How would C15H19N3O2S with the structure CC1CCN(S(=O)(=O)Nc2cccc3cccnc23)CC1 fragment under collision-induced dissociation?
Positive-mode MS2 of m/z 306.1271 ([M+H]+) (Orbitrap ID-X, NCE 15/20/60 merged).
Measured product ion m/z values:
strong (>30%): 143.0600 [C9H7N2+] 100.1116 [C6H14N+]
medium (5-30%): 306.1277 [C15H20N3O2S+] 207.0224 [C9H7N2O2S+] 134.0596
weak (<5%): 205.0415 144.0678 [C9H8N2+]
